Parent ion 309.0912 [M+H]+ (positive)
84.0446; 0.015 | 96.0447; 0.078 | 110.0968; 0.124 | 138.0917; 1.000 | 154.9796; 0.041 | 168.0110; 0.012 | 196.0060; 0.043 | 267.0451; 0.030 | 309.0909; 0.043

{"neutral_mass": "308.0831", "formula": "C14H16N2O4S", "rdbe": "8", "smiles": "CC1CC1N1CC(NC(=O)c2ccc(C(=O)O)s2)CC1=O", "instrument": "Bruker timsTOF Pro 2", "collision_energy": "20 eV"}
